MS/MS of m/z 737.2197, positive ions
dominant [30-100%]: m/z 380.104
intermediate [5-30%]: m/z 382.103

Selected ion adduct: [2M+Na]+. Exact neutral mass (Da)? 357.1147. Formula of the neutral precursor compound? C18H19N3O3S. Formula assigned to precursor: C36H38N6NaO6S2+. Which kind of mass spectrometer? Bruker timsTOF Pro 2. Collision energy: 40 eV. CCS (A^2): 259.4.
